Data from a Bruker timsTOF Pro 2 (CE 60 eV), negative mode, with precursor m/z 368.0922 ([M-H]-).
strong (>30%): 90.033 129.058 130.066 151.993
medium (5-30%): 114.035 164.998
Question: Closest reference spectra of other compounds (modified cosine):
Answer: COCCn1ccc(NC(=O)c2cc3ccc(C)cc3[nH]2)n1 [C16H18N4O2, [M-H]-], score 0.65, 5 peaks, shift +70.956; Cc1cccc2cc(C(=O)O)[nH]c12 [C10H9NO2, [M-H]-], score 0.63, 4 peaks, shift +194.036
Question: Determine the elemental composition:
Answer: C18H16ClN5O2
Question: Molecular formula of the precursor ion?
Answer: C18H15ClN5O2-
Question: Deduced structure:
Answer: CNC(=O)c1ccc(Cl)c(NC(=O)c2cn(-c3cccc(C)c3)nn2)c1
Question: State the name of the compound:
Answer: N-[2-chloro-5-(methylcarbamoyl)phenyl]-1-(3-methylphenyl)-1H-1,2,3-triazole-4-carboxamide
